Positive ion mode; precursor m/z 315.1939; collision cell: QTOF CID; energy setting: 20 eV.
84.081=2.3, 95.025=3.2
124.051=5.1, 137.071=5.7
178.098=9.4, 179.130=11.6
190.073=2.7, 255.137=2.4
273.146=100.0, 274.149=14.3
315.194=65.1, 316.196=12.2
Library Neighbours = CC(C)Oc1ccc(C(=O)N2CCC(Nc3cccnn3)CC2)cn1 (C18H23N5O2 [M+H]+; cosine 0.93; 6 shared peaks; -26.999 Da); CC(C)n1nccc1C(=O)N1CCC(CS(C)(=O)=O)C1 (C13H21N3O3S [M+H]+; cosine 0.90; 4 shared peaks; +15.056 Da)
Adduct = [M+H]+
Candidate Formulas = C15H27ClN4O (-2.3 ppm), C8H24ClFN10 (+2.6 ppm), C16H22N6O (+3.5 ppm), C12H27FN2O6 (+4.2 ppm); 22 CHNOPSFCl formulas within 10 ppm
Formula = C16H22N6O
Precursor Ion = C16H23N6O+
Rdbe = 9
Name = N-{1-[1-(propan-2-yl)-1H-pyrazole-5-carbonyl]piperidin-4-yl}pyridazin-3-amine
Smiles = CC(C)n1nccc1C(=O)N1CCC(Nc2cccnn2)CC1
